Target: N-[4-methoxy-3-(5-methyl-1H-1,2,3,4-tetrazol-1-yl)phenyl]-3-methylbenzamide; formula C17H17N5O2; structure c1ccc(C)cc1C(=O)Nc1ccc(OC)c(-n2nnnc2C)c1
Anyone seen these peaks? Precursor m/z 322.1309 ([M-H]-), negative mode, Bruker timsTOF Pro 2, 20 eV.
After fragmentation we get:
Large at m/z 160.0514 [C8H6N3O-]	279.1013	307.1073 [C16H13N5O2-]	322.1307 [C17H16N5O2-].
Medium at m/z 119.0259	172.0516 [C9H6N3O-]	225.1038	238.0750	253.0982	263.1065	264.0786.
Small at m/z 188.0460	251.1050	264.1140	265.0981	278.0934.
Ion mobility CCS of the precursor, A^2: 192.2
